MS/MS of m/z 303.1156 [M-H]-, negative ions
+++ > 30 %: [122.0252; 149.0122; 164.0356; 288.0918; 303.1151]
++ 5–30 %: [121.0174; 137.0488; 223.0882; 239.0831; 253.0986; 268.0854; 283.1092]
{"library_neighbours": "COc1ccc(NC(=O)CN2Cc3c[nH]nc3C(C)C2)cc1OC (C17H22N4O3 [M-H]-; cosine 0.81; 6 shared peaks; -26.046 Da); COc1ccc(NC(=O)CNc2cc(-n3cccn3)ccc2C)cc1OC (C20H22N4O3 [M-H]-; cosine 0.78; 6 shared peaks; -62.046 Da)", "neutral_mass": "304.1223", "candidate_formulas": "C9H23ClFN4O2P (-0.8 ppm), C8H19ClF2N6O2 (+0.9 ppm), C16H17FN2O3 (+1.8 ppm), C11H21ClN6S (-2.7 ppm); 44 CHNOPSFCl formulas within 10 ppm", "formula": "C16H17FN2O3", "smiles": "COc1ccc(NC(=O)CNc2ccccc2F)c(OC)c1", "instrument": "Bruker timsTOF Pro 2", "collision_energy": "stepped 20/40/60 eV", "ccs": "174.4"}
